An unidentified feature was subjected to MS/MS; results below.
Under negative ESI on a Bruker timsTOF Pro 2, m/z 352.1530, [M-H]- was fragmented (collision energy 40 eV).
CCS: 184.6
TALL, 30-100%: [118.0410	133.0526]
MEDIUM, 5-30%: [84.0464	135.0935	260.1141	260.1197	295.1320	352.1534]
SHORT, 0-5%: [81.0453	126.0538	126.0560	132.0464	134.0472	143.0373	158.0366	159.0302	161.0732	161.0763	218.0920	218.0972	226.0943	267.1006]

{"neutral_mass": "353.1600", "precursor_ion": "C17H18N7O2-", "fragments": "260.1141 C12H14N5O2-, 133.0526 C6H5N4-, 118.0410 C6H4N3-", "formula": "C17H19N7O2", "rdbe": "12", "groups": "amide, lactam, pyridine, pyrazole", "smiles": "CN1C(=O)CCC(C(=O)Nc2nnc3ccccn23)C1c1ccnn1C"}
